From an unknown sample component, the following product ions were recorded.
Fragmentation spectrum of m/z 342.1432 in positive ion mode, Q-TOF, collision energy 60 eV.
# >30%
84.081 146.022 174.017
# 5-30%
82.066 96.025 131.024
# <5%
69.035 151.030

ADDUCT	[M+H]+
FORMULA	C16H18F3N3O2
NAME	N-(1-cyclopropanecarbonylpiperidin-4-yl)-2-(trifluoromethyl)pyridine-3-carboxamide
SMILES	c1ccc(C(=O)NC2CCN(C(=O)C3CC3)CC2)c(C(F)(F)F)n1
